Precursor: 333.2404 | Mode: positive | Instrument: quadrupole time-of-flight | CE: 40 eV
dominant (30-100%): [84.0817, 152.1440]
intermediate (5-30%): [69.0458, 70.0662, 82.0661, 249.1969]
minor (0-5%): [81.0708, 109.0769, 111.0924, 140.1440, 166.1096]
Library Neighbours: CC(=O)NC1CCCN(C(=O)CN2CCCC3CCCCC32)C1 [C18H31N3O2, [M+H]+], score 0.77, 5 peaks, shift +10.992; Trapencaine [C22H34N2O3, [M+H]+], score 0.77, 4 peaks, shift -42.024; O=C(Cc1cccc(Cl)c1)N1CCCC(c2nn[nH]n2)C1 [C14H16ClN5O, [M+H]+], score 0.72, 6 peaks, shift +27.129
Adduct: [M+H]+
Formula: C17H28N6O
Fragments: 249.1969 C15H25N2O+; 152.1440 C10H18N+; 84.0817 C5H10N+
Groups: amide, tertiary amine, pyrrolidine
Name: 5-{[(2S)-2-(2-cyclopentylpyrrolidine-1-carbonyl)pyrrolidin-1-yl]methyl}-1-methyl-1H-1,2,3,4-tetrazole
Smiles: Cn1nnnc1CN1CCCC1C(=O)N1CCCC1C1CCCC1
